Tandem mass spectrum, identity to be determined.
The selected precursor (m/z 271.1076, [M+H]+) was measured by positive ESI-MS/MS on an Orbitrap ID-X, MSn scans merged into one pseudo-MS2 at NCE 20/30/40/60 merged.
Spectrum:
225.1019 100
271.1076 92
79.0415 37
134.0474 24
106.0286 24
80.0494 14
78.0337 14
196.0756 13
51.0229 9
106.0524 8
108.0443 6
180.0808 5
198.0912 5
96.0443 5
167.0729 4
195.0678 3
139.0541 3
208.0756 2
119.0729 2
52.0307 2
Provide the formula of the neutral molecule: C15H14N2O3
Record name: 3-phenyl-2-[(pyridin-3-yl)formamido]propanoic acid
Top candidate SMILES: O=C(NC(Cc1ccccc1)C(=O)O)c1cccnc1
